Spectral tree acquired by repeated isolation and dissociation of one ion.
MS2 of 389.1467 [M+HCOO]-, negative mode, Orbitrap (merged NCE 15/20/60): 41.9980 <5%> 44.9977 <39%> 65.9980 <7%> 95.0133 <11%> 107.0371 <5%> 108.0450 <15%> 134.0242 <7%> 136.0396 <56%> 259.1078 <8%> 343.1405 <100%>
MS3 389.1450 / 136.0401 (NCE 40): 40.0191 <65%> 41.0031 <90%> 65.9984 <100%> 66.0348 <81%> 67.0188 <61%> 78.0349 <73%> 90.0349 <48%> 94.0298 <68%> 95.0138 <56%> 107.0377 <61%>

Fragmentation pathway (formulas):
C18H21N4O6-, minus C11H15N3O4 gives C7H6NO2-
Formula: C17H20N4O4
Smiles: Cc1noc(C2(NC(=O)Nc3ccc4c(c3)OCO4)CCCCC2)n1
